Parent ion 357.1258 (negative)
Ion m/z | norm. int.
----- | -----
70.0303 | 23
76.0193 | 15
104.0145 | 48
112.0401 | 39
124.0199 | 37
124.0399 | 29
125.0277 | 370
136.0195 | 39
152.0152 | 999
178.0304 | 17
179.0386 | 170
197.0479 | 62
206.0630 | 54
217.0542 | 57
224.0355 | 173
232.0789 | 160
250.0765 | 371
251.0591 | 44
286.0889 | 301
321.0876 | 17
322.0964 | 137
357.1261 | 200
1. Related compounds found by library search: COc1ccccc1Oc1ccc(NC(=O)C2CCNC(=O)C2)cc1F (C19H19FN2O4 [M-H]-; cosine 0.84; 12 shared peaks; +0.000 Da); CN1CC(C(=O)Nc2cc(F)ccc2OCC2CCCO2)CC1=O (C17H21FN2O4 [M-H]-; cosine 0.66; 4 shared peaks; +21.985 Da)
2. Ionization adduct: [M-H]-
3. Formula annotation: C19H19FN2O4
4. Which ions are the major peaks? 286.0889 C16H13FNO3-; 250.0765 C12H11FN2O3-; 224.0355 C13H6NO3-; 179.0386 C9H6FNO2-; 152.0152 C7H3FNO2-
5. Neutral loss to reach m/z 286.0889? C3H5NO
6. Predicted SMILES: N(C(=O)C1CCC(=O)NC1)c1ccc(Oc2ccccc2OC)c(F)c1
7. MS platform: Bruker timsTOF Pro 2
8. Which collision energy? 40 eV
9. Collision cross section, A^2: 193.3
